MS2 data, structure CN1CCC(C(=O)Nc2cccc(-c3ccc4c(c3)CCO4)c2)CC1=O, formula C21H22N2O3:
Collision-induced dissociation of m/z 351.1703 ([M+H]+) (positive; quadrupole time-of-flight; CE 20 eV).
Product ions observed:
strong (>30%): 140.071 351.171
medium (5-30%): 112.076 320.129
weak (<5%): 212.107 333.161
CCS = 195.1
